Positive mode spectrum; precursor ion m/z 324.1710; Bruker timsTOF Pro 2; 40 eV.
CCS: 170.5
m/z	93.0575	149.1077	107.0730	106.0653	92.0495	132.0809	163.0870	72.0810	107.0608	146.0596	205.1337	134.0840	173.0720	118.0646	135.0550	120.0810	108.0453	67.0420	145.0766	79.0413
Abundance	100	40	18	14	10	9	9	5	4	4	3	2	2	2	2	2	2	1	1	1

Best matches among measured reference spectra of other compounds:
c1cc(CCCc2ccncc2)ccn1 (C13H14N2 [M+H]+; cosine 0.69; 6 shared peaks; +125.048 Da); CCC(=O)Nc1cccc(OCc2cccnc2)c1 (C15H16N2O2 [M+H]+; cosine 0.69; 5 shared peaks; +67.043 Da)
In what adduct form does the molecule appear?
[M+H]+
Empirical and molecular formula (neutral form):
C19H21N3O2
Can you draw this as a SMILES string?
c1ncccc1CN(C(=O)C(C)Oc1ccc(C#N)cc1)C(C)C
Identify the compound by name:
2-(4-cyanophenoxy)-N-(propan-2-yl)-N-[(pyridin-3-yl)methyl]propanamide
